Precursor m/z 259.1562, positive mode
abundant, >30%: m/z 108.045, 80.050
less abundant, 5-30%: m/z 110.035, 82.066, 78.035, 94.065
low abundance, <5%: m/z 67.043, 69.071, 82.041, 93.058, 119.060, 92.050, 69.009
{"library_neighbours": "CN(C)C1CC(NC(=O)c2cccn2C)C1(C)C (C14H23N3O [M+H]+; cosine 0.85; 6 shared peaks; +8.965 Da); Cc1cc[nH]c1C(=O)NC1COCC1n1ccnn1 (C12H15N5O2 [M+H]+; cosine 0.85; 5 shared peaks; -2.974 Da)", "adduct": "[M+H]+", "formula": "C14H18N4O", "precursor_ion": "C14H19N4O+", "smiles": "CC(C1CC1)n1cc(NC(=O)c2cccn2C)cn1", "instrument": "Bruker timsTOF Pro 2", "collision_energy": "60 eV"}
